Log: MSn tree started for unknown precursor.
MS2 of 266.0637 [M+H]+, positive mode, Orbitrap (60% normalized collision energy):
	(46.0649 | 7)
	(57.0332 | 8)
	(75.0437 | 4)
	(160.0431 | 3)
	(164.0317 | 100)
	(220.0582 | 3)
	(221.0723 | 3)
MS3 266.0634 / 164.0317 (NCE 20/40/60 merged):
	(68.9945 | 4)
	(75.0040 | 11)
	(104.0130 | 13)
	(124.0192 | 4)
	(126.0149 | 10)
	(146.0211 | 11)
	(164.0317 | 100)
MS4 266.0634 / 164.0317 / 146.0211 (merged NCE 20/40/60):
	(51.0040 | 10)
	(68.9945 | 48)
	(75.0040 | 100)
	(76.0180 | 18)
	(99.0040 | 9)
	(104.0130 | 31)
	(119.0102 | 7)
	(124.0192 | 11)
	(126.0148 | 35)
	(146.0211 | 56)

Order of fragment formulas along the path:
C10H11F3NO4+, minus C4H6O3 gives C6H5F3NO+, minus H2O gives C6H3F3N+
1. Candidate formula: C10H10F3NO4
2. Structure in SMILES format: CC(O)(Cn1cc(C(F)(F)F)ccc1=O)C(=O)O
